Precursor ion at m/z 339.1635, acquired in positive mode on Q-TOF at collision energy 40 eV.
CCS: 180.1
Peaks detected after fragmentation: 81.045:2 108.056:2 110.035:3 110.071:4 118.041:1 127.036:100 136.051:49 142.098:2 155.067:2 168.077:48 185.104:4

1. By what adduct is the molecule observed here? [M+H]+
2. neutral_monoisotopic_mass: 338.1554
3. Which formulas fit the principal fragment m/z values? 185.104 C7H13N4O2+, 168.077 C7H10N3O2+, 127.036 C7H5F2+
4. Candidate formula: C16H20F2N4O2
5. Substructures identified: methoxy; urea; benzene ring; pyrazole; aryl fluoride
6. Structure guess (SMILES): CCC(NC(=O)Nc1ccn(CCOC)n1)c1cc(F)ccc1F
